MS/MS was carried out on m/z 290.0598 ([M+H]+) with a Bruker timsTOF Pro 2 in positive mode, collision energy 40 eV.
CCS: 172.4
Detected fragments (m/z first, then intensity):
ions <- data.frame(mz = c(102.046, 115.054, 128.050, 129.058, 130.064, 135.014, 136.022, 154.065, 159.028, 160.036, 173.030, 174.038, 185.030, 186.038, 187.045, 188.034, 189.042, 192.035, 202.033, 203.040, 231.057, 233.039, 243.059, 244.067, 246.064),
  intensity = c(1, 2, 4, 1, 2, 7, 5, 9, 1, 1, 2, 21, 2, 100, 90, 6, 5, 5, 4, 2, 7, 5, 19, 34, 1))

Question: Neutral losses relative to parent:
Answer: NO2 (a nitro radical) to 244.067
Question: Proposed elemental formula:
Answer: C13H11N3O3S
Question: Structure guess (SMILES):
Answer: CNC(=O)c1cnc(C=Cc2ccc([N+](=O)[O-])cc2)s1
